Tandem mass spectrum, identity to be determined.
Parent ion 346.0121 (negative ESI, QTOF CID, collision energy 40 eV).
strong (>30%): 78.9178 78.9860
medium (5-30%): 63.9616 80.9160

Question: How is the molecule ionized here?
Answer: [M-H]-
Question: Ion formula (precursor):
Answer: C13H17BrNO3S-
Question: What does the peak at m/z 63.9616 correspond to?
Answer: O2S-
Question: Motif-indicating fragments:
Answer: 78.9178 = bromide
Question: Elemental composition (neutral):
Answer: C13H18BrNO3S
Question: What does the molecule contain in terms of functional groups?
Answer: amide, benzene ring, aryl bromide
Question: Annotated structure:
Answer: CC(CS(C)(=O)=O)C(=O)NC(C)c1ccccc1Br
